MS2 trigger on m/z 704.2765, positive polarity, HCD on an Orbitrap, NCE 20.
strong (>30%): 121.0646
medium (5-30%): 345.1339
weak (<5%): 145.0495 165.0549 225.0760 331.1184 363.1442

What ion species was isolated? [M+NH4]+
What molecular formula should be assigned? C31H42O17
For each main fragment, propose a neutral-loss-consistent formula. 345.1339 C19H21O6+, 165.0549 C9H9O3+, 121.0646 C8H9O+
To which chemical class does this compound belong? Lipids and lipid-like molecules > Prenol lipids > Terpene glycosides
Biosynthetic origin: Terpenoids; Monoterpenoids; Secoiridoid monoterpenoids
Write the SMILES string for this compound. CC=C1C(OC2OC(COC3OC(CO)C(O)C(O)C3O)C(O)C(O)C2O)OC=C(C(=O)OC)C1CC(=O)OCCc1ccc(O)cc1
Which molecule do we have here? Excelside b
